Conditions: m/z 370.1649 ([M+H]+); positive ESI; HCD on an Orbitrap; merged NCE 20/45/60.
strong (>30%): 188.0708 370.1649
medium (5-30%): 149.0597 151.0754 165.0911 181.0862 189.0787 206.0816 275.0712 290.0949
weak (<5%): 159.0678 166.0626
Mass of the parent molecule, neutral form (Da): 369.1576
What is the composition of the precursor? C21H24NO5+
Propose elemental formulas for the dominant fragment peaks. 290.0949 C19H14O3+
Looking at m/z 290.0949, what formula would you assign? C19H14O3+
Best-fit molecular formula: C21H23NO5
Class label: Alkaloids and derivatives > Protopine alkaloids
Q: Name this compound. Allocryptopine
Elucidated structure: C1Oc2cc3c(cc2O1)C(=O)Cc1ccc(OC)c(OC)c1CN(C)CC3
Most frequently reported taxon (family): Papaveraceae
